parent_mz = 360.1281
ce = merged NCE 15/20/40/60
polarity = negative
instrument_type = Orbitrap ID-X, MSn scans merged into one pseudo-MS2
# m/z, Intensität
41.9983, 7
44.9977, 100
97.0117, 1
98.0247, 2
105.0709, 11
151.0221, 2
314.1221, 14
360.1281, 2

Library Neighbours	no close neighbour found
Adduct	[M+HCOO]-
Candidate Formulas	C9H23FN5O2PS (+1.5 ppm), C12H20F3NO5 (+1.7 ppm), C18H21NO2S (+1.9 ppm), C13H16F3N5O (-2.5 ppm), C8H22FN7OS2 (-3.9 ppm); 17 CHNOPSFCl formulas within 5 ppm
Formula	C18H21NO2S
Fragments	314.1221 C18H20NO2S-, 105.0709 C8H9-, 41.9983 CNO-
Smiles	Cc1cccc(CC(=O)NCC2(O)CCCc3sccc32)c1
Name	N-[(4-hydroxy-4,5,6,7-tetrahydro-1-benzothiophen-4-yl)methyl]-2-(3-methylphenyl)acetamide
